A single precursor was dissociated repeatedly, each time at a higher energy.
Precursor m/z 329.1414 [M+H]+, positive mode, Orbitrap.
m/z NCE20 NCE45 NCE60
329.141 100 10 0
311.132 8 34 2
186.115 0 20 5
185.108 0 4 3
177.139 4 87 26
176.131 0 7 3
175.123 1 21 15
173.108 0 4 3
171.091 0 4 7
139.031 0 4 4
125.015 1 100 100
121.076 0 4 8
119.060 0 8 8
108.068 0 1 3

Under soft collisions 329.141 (C19H22ClN2O+) leads; under hard collisions 125.015 (C7H6Cl+) leads.
fragments	311.132 C19H20ClN2+; 186.115 C12H14N2+; 177.139 C11H17N2+; 175.123 C11H15N2+; 125.015 C7H6Cl+
formula	C19H21ClN2O
smiles	O=C(Cc1ccc(Cl)cc1)Nc1ccccc1N1CCCCC1
